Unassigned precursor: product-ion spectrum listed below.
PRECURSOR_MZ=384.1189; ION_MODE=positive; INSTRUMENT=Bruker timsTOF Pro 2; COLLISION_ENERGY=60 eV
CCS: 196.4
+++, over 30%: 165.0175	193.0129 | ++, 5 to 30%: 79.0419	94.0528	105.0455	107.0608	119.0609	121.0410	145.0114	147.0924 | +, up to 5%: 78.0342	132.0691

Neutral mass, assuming [M+H]+: 384.1189 - 1.0073 = 383.1116 Da.
Of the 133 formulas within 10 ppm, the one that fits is C20H18FN3O2S (+3.3 ppm, RDBE 13).
Annotated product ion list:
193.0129 C10H6FOS+, loss of C10H13N3O
165.0175 C9H6FS+, loss of C11H13N3O2
119.0609 C7H7N2+, loss of C13H12FNO2S
107.0608 C6H7N2+, loss of C14H12FNO2S
94.0528 C5H6N2+, loss of C15H13FNO2S
Verdict: Cc1c(C(=O)NC2CCCN(c3cccnc3)C2=O)sc2ccc(F)cc12 (formula C20H18FN3O2S).
